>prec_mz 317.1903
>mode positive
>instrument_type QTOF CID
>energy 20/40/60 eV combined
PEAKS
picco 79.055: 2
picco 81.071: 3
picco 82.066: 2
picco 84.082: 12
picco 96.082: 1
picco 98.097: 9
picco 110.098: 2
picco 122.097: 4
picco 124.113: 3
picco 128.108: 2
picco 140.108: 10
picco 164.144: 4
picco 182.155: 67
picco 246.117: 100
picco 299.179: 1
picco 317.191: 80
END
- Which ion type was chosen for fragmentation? [M+H]+
- Candidate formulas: C15H25F5O (+1.5 ppm), C11H27F2N4O2P (-3.0 ppm), C15H28N2O3S (+3.0 ppm), C18H24F4 (+5.1 ppm), C8H25FN8O2S (+7.9 ppm); 22 CHNOPSFCl formulas within 10 ppm
- What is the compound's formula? C15H28N2O3S
- Exercise: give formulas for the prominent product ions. 246.117 C11H20NO3S+; 182.155 C11H20NO+; 84.082 C5H10N+
- Which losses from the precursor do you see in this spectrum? C4H9N (pyrrolidine) to 246.117
- Which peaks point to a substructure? 84.082 = tetrahydropyridinium (piperidine type)
- Rings/DBs: 3
- Proposed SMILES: C=CCCC(O)CN1CCC(S(=O)(=O)N2CCCC2)CC1
- Which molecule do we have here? 1-[4-(pyrrolidine-1-sulfonyl)piperidin-1-yl]hex-5-en-2-ol
